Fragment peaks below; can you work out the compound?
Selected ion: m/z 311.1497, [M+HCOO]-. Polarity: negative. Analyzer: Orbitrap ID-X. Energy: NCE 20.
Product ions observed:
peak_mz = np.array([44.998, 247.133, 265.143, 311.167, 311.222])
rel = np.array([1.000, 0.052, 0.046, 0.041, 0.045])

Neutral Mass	266.1518
Fragments	265.143 C15H21O4-, 247.133 C15H19O3-, 44.998 CHO2-
Formula	C15H22O4
Rdbe	5
Class	Terpene lactones
Np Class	Terpenoids / Sesquiterpenoids / Guaiane sesquiterpenoids
Smiles	CC1=C2CC3C(CCC3(C)O)C(C)(O)CC2OC1=O
Name	Zedoalactone c
